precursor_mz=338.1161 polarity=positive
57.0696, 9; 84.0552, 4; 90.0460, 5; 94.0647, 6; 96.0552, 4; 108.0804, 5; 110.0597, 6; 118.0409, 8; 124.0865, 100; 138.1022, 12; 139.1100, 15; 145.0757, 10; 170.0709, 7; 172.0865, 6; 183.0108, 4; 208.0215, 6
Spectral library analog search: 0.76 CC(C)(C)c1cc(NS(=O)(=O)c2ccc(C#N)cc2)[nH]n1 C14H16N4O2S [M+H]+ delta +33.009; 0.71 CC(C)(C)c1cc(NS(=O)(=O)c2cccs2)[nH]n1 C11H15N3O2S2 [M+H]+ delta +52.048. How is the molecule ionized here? [M+H]+. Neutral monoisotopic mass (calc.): 337.1096. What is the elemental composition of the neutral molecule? C15H19N3O4S. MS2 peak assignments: 139.1100 C7H13N3+, 138.1022 C7H12N3+, 124.0865 C6H10N3+, 108.0804 C7H10N+, 94.0647 C6H8N+, 90.0460 C7H6+, 84.0552 C3H6N3+, 57.0696 C4H9+. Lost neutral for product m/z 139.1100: C8H7O4S. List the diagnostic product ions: 57.0696 = butyl cation. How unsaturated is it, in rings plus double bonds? 8. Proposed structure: Cc1ccc(S(=O)(=O)Nc2cc(C(C)(C)C)[nH]n2)cc1C(=O)O. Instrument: Orbitrap ID-X. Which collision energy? NCE 60%.
